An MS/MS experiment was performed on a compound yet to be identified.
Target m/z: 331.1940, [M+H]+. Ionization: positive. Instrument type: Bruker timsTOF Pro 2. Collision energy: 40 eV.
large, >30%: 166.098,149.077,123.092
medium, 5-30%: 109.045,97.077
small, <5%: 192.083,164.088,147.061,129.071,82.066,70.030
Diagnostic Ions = 109.045 = fluorobenzyl
Formula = C18H23FN4O
Groups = urea, benzene ring, pyrrolidine, pyrazole, aryl fluoride
Smiles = Cc1nn(C)cc1C(C)NC(=O)N1CCCC1c1cccc(F)c1
